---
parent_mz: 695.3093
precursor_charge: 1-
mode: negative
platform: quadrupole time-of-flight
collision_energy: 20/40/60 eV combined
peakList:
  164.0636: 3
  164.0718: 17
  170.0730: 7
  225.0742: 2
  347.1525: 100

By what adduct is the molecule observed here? [2M-H]-. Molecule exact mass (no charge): 348.1586. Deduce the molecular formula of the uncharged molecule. C20H20N4O2. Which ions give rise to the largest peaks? 347.1525 C20H19N4O2-, 170.0730 C10H8N3-, 164.0718 C9H10NO2-. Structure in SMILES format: COC(C(=O)N1CCc2nc[nH]c2C1c1cccnc1)c1ccccc1. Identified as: (2R)-2-methoxy-2-phenyl-1-[4-(pyridin-3-yl)-3H,4H,5H,6H,7H-imidazo[4,5-c]pyridin-5-yl]ethan-1-one.
